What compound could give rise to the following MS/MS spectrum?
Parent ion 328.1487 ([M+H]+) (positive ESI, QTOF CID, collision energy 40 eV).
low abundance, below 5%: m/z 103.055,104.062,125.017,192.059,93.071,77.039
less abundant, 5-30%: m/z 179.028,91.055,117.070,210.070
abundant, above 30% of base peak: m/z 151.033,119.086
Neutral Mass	327.1405
Formula	C18H21N3OS
Groups	amide; benzene ring; imidazole; thiazole
Smiles	Cc1cn2cc(CC(=O)N(C)C(C)c3ccccc3C)nc2s1
